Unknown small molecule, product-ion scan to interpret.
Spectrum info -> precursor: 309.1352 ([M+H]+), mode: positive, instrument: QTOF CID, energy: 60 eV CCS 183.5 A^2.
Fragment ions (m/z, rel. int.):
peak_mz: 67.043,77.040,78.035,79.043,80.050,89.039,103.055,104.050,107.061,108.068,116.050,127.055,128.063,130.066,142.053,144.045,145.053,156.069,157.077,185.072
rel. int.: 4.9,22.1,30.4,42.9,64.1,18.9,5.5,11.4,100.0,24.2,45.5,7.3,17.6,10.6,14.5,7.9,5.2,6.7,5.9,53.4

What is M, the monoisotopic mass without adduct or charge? 308.1273. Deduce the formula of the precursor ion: C17H17N4O2+. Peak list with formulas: 185.072 C11H9N2O+, 107.061 C6H7N2+, 80.050 C5H6N+. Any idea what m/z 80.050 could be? C5H6N+. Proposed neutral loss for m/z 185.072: C6H8N2O. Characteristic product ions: 77.040 = phenyl. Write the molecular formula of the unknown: C17H16N4O2. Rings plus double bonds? 12. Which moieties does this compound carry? amide; alcohol; benzene ring; pyridine; pyrazole. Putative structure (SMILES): Cc1nn(-c2ccccc2)cc1C(=O)Nc1cnccc1CO.
